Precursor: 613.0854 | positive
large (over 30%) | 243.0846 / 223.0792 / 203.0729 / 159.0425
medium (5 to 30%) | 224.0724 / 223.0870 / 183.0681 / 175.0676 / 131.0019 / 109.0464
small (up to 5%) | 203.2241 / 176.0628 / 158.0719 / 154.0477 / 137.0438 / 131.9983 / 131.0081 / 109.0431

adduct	[2M+H]+
formula	C10H9F3N4O2S
fragments	131.0019 C2H3N4OS+
groups	sulfonamide, benzene ring, trifluoromethyl
smiles	c1(CS(=O)(=O)Nc2nnc[nH]2)ccccc1C(F)(F)F
instrument	Bruker timsTOF Pro 2
collision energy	60 eV
ccs	206.9
